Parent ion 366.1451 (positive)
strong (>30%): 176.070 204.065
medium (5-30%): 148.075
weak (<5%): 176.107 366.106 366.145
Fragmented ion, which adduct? [M+H]+
What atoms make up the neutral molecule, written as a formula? C20H19N3O4
PRECURSOR_FORMULA: C20H20N3O4+
What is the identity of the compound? 4-{[3-(2-ETHOXYPHENYL)-1,2,4-OXADIAZOL-5-YL]METHYL}-2-METHYL-3,4-DIHYDRO-2H-1,4-BENZOXAZIN-3-ONE
SMILES: CCOc1ccccc1-c1noc(CN2C(=O)C(C)Oc3ccccc32)n1
Instrument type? Orbitrap ID-X
Collision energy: NCE 15
